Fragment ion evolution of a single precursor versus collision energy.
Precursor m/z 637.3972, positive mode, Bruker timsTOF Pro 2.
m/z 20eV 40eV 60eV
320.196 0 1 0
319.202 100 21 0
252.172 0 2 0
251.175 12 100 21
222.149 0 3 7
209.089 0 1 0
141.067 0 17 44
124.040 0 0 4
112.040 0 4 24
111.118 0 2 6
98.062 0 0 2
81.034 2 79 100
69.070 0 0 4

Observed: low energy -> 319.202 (C18H27N2O3+) base peak; high energy -> 81.034 (C5H5O+) base peak.
Adduct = [2M+H]+
Formula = C18H26N2O3
Smiles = O=C(NC1CCCCCCC1)C1CC(=O)N(Cc2ccco2)C1
Name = N-cyclooctyl-1-[(furan-2-yl)methyl]-5-oxopyrrolidine-3-carboxamide
